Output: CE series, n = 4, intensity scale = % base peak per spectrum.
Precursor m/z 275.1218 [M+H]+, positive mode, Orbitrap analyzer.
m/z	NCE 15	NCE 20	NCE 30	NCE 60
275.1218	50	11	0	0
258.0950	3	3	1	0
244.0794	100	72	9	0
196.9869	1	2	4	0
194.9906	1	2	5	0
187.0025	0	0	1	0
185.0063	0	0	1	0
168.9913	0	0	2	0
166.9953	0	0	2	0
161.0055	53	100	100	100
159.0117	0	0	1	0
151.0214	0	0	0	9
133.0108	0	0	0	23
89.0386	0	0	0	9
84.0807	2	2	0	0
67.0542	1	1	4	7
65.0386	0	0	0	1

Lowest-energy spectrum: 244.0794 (C14H14NOS+) on top. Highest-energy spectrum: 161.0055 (C9H5OS+) on top.
FRAGMENTS: 244.0794 C14H14NOS+; 161.0055 C9H5OS+; 133.0108 C8H5S+
FORMULA: C15H18N2OS
SMILES: CN(C(=O)c1cc2ccccc2s1)C(CN)C1CC1
